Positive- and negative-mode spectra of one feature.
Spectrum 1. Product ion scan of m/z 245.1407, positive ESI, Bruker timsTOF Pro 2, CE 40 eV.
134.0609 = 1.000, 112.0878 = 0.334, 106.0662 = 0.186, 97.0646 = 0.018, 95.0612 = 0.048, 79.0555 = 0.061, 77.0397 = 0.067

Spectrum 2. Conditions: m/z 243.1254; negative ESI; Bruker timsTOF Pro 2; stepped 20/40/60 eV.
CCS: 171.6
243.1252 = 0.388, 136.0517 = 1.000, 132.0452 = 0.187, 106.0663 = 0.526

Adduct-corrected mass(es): 244.1334 from 245.1407 as [M+H]+, 244.1327 from 243.1254 as [M-H]-.
{"formula": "C13H16N4O", "fragments": "from the [M-H]- precursor, 136.0517 C6H6N3O-, 132.0452 C8H6NO-, 106.0663 C7H8N-", "smiles": "Cc1cncc(CC(=O)Nc2[nH]nc(C)c2C)c1"}
